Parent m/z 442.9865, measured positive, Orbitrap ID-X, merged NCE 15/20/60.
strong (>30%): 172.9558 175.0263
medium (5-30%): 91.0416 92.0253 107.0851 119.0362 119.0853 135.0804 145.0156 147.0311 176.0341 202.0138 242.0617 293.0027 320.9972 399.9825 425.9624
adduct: [M+H]+
neutral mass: 441.9793
fragments: 399.9825 C16H12Cl2NO5S+; 202.0138 C10H4NO4+; 176.0341 C9H6NO3+; 172.9558 C7H3Cl2O+
formula: C17H12Cl2N2O6S
rdbe: 12
smiles: CS(=O)(=O)Oc1ccc2c(NC(N)=O)c(C(=O)c3ccc(Cl)cc3Cl)oc2c1
name: Lirimilast
